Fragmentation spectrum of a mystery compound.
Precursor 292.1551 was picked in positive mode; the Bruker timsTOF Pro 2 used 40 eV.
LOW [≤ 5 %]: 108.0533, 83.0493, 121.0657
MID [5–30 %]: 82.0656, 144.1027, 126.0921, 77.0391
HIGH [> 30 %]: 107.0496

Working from [M+H]+: M = 292.1551 - 1.0073 = 291.1478 Da.
With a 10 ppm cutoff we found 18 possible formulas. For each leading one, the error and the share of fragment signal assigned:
C9H21N7O2S +0.3 ppm, 97%
C16H21NO4 +2.6 ppm, 97%
C10H22N5O3P +6.2 ppm, 100%
C9H18FN7O3 +7.9 ppm, 100%
Parsimony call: C16H21NO4 (+2.6 ppm, RDBE 7) beats C10H22N5O3P, which covers the fragments equally but needs more heteroatom kinds.
Fragment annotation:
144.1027 C7H14NO2+, loss of C9H8O2
126.0921 C7H12NO+, loss of C9H10O3
121.0657 C8H9O+, loss of C8H13NO3
107.0496 C7H7O+, loss of C9H15NO3; hydroxybenzyl
83.0493 C5H7O+, loss of C11H15NO3
82.0656 C5H8N+, loss of C11H14O4
77.0391 C6H5+, loss of C10H17NO4; phenyl
Proposed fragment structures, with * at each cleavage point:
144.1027 *N1CCC(CC(=O)O)CC1
121.0657 *CCc1ccc(O)cc1
107.0496 *Cc1ccc(O)cc1
82.0656 *C1CCN(*)CC1
ID: O=C(O)CC1CCN(C(=O)CCc2ccc(O)cc2)CC1  FORMULA: C16H21NO4
